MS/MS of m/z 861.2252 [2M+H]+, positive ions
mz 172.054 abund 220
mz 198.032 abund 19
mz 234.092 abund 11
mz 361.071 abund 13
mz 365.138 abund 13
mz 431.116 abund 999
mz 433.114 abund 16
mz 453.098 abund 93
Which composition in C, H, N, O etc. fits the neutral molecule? C18H18F4N4O2S. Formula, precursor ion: C36H37F8N8O4S2+. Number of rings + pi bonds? 10. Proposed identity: 3-({1-[3-fluoro-5-(trifluoromethyl)phenyl]cyclopropyl}methyl)-1-[5-(oxolan-2-yl)-1,3,4-thiadiazol-2-yl]urea. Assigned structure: O=C(NCC1(c2cc(F)cc(C(F)(F)F)c2)CC1)Nc1nnc(C2CCCO2)s1. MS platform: Bruker timsTOF Pro 2. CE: stepped 20/40/60 eV. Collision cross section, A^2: 269.6.
